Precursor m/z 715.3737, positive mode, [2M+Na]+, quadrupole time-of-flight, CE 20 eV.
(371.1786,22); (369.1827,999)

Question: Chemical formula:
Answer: C16H30N2O4S
